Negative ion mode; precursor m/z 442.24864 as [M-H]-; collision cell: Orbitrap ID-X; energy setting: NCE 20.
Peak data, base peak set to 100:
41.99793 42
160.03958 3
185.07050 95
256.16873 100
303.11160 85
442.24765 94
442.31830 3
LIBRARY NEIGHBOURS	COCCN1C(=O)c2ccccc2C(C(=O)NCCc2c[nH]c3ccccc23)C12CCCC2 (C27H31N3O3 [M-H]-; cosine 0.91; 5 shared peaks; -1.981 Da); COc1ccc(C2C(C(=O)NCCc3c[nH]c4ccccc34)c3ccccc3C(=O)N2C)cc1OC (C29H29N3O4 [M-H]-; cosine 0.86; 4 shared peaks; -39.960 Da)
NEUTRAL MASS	443.2573
FORMULA	C28H33N3O2
SMILES	CCCCN1C(=O)c2ccccc2C(C(=O)NCCc2c[nH]c3ccccc23)C12CCCC2
NAME	EiM08-30567
